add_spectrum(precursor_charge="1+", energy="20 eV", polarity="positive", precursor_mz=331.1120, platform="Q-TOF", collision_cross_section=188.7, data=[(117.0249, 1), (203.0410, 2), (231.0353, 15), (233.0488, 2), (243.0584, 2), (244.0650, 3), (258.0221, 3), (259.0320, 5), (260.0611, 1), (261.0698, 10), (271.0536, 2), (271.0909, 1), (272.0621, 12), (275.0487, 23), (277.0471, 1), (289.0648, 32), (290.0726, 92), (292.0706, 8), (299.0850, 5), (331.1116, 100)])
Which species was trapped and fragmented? [M+H]+. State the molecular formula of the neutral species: C17H18N2O3S. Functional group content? amide, methoxy, benzene ring, thiazole. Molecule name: 2-{2-[3-methoxy-4-(prop-2-en-1-yloxy)phenyl]ethenyl}-N-methyl-1,3-thiazole-5-carboxamide. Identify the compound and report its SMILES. C=CCOc1ccc(C=Cc2ncc(C(=O)NC)s2)cc1OC.
